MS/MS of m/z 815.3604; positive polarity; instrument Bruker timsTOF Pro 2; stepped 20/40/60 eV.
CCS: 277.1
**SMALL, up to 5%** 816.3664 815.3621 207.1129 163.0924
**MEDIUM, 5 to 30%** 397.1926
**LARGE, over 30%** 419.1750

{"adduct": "[2M+Na]+", "neutral_mass": "396.1849", "formula": "C23H25FN2O3", "smiles": "COc1ccccc1N1CCC(NC(=O)C2(c3ccc(F)cc3)CCCC2)C1=O"}
